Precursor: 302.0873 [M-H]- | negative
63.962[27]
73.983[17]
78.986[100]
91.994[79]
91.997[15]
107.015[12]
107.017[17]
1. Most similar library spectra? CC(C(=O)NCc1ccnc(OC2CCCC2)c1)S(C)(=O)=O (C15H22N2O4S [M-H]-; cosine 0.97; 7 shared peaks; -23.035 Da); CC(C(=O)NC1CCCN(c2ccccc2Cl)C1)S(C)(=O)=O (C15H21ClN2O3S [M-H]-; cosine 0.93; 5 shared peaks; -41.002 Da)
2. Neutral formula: C13H18FNO4S
3. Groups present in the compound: amide, sulfone, methoxy, benzene ring, aryl fluoride
4. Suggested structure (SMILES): COc1ccc(F)cc1C(C)NC(=O)C(C)S(C)(=O)=O
5. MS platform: Bruker timsTOF Pro 2
6. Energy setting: 60 eV
7. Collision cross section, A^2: 166.6
